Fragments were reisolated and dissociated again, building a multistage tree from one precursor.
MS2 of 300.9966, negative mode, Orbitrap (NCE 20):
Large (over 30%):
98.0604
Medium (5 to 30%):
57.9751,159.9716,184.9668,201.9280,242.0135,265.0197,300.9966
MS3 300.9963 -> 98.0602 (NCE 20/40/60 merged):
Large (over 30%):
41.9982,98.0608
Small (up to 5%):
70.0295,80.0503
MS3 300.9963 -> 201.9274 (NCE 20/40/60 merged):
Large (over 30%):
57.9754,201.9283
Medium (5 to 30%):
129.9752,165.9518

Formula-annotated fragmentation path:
C12H11Cl2N2OS- -(C7H3Cl2NS)-> C5H8NO-
ADDUCT: [M-H]-
FORMULA: C12H12Cl2N2OS
SMILES: O=C(NC(=S)Nc1ccc(Cl)cc1Cl)C1CCC1
